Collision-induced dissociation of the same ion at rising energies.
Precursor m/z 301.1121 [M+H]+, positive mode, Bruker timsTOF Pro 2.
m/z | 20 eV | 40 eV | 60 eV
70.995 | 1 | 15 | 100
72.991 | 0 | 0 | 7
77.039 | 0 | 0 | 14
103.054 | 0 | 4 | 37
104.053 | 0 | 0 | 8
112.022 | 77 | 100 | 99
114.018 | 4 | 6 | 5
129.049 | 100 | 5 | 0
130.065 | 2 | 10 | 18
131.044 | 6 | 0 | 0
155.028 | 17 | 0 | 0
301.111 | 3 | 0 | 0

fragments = 155.028 C6H7N2OS+, 130.065 C9H8N+, 129.049 C5H9N2S+, 112.022 C5H6NS+, 103.054 C8H7+, 77.039 C6H5+
formula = C15H16N4OS
smiles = N(Cc1csc(C)n1)C(=O)NC(C)c1ccc(C#N)cc1
